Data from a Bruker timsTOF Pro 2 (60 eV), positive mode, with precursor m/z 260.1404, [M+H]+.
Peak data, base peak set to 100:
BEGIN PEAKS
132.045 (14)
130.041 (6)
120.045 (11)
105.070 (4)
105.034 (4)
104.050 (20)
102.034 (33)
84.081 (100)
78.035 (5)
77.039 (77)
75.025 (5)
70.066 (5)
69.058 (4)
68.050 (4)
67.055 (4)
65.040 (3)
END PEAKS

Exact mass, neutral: 259.1321. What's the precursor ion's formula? C14H18N3O2+. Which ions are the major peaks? 132.045 C8H6NO+, 104.050 C7H6N+, 102.034 C7H4N+, 84.081 C5H10N+, 77.039 C6H5+. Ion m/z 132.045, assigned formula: C8H6NO+. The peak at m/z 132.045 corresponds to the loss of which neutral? C6H12N2O. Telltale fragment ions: 77.039 = phenyl. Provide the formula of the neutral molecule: C14H17N3O2. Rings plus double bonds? 8. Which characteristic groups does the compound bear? amide, secondary amine, benzene ring. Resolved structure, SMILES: CC(NC1CC1)C(=O)NCc1noc2ccccc12.
